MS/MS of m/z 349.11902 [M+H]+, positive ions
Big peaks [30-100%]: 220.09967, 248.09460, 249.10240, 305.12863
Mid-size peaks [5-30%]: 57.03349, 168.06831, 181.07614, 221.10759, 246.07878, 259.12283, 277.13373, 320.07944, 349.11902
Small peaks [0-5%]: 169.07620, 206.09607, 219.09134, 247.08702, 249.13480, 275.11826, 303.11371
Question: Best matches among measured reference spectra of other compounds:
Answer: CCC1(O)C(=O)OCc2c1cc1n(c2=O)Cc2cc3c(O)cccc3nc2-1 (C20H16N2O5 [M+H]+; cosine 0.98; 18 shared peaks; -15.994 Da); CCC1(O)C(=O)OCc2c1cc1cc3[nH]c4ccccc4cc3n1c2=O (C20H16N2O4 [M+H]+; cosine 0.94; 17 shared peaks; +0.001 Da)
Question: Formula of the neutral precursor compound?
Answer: C20H16N2O4
Question: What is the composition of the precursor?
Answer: C20H17N2O4+
Question: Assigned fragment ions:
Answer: 305.12863 C19H17N2O2+, 277.13373 C18H17N2O+, 249.10240 C16H13N2O+, 248.09460 C16H12N2O+, 246.07878 C16H10N2O+, 221.10759 C15H13N2+, 220.09967 C15H12N2+, 57.03349 C3H5O+
Question: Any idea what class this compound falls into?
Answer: Alkaloids and derivatives > Camptothecins
Question: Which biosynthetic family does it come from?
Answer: Alkaloids; Tryptophan alkaloids
Question: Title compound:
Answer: camptothecin
Question: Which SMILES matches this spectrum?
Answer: CCC1(O)C(=O)OCc2c1cc1n(c2=O)Cc2cc3ccccc3nc2-1
Question: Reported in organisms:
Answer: Camptotheca acuminata, Nothapodytes nimmoniana, Ophiorrhiza pumila, Ophiorrhiza liukiuensis and others
Question: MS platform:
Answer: Orbitrap ID-X
Question: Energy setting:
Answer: 45% (normalized)
